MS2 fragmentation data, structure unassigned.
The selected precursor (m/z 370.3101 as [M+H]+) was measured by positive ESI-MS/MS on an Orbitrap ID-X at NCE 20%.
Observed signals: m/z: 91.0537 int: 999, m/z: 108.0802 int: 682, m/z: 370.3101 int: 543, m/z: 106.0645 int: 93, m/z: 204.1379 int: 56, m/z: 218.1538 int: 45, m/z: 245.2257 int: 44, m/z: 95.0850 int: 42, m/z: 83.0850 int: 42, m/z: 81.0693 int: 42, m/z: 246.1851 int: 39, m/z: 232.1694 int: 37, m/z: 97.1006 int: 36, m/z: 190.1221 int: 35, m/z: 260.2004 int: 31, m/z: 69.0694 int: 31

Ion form [M+H]+; neutral M computed as 370.3101 - 1.0073 = 369.3028.
Against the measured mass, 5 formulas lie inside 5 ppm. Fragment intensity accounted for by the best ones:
C15H37F2N7O +0.2 ppm, 2%
C25H39NO -0.9 ppm, 100%
C20H39F4N +2.6 ppm, 0%
C18H36FN7 +3.3 ppm, 89%
C22H40FNO2 -4.0 ppm, 39%
Top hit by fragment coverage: C25H39NO [-0.9 ppm, RDBE 7]
My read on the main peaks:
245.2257 C18H29+, loss of C7H11NO
218.1538 C14H20NO+, loss of C11H20
204.1379 C13H18NO+, loss of C12H22
108.0802 C7H10N+, loss of C18H30O
106.0645 C7H8N+, loss of C18H32O
95.0850 C7H11+, loss of C18H29NO
91.0537 C7H7+, loss of C18H33NO; benzyl/tropylium
83.0850 C6H11+, loss of C19H29NO
81.0693 C6H9+, loss of C19H31NO
NP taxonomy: Fatty acids / Fatty amides
Most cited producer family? Brassicaceae
It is N-Benzyl Linoleamide, C25H39NO; SMILES string C(=CCC=CCCCCC)CCCCCCCC(=O)NCc1ccccc1.
